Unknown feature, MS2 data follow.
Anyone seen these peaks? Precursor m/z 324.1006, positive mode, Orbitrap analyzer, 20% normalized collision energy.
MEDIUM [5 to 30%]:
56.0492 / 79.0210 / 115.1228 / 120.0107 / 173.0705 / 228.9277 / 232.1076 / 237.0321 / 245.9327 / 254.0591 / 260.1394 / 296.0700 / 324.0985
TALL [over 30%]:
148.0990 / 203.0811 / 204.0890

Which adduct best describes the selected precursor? [M+H]+. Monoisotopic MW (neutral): 323.0940. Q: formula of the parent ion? C14H18N3O4S+. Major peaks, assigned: 204.0890 C11H12N2O2+, 203.0811 C11H11N2O2+, 148.0990 C9H12N2+. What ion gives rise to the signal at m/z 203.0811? C11H11N2O2+. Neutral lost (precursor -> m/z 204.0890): C3H6NO2S. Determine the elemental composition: C14H17N3O4S. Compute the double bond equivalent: 8. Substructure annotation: imide, aniline nitrogen, sulfonamide, benzene ring. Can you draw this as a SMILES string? O=C1CC(c2ccc(NS(=O)(=O)N3CCC3)cc2)CC(=O)N1.
